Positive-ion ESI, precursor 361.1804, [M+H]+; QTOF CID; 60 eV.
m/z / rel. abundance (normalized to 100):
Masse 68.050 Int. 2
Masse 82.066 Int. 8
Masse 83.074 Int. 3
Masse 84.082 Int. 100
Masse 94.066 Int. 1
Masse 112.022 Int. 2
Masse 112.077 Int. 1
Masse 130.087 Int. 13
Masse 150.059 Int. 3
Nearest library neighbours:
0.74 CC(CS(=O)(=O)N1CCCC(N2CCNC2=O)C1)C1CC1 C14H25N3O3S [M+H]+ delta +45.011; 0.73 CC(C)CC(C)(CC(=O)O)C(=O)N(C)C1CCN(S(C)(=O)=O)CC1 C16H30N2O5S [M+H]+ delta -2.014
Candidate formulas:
C15H26FN4O3P (+1.3 ppm), C16H28N2O5S (+3.4 ppm), C12H22ClFN10 (+8.3 ppm), C12H21F5N6O (+9.5 ppm); 64 CHNOPSFCl formulas within 10 ppm
Assigned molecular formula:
C16H28N2O5S
Ion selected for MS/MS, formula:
C16H29N2O5S+
What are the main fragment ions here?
130.087 C6H12NO2+; 84.082 C5H10N+; 82.066 C5H8N+
Top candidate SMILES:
CCCCS(=O)(=O)N1CCC(C(=O)N2CCCCC2C(=O)O)CC1
